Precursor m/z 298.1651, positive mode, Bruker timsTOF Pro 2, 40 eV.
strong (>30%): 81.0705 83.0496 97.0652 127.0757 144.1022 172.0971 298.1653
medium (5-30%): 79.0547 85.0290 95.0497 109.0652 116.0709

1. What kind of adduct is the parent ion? [M+H]+
2. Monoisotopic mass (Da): 297.1576
3. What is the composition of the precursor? C15H24NO5+
4. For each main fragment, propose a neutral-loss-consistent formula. 172.0971 C8H14NO3+, 144.1022 C7H14NO2+, 127.0757 C7H11O2+, 109.0652 C7H9O+, 97.0652 C6H9O+, 83.0496 C5H7O+, 81.0705 C6H9+, 79.0547 C6H7+
5. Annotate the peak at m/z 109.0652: C7H9O+
6. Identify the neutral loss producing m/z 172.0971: C7H10O2
7. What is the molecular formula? C15H23NO5
8. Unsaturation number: 5
9. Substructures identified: amide; morpholine
10. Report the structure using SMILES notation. O=C(C1OCC2COCCC21)N1CCOCC12CCOC2
11. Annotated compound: 6-{hexahydro-1H-furo[3,4-c]pyran-1-carbonyl}-2,9-dioxa-6-azaspiro[4.5]decane
